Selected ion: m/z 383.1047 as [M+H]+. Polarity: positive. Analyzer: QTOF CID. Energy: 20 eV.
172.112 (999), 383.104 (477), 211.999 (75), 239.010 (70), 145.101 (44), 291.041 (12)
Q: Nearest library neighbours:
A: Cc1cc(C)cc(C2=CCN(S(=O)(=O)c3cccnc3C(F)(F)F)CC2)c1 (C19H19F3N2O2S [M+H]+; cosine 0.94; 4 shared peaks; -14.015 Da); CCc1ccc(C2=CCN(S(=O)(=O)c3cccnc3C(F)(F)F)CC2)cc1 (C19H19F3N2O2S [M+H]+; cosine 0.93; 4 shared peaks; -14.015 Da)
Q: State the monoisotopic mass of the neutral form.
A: 382.0963
Q: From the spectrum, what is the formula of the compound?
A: C18H17F3N2O2S
Q: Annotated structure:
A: O=S(=O)(c1ccc(C(F)(F)F)nc1)N1CC=C(c2cccc(C)c2)CC1
